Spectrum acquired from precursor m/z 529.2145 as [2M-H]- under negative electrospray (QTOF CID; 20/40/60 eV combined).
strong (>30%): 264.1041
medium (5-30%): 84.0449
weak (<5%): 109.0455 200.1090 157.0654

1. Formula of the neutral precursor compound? C14H16FNO3
2. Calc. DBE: 7
3. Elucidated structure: CC(Cc1ccccc1F)NC(=O)C1(C(=O)O)CC1
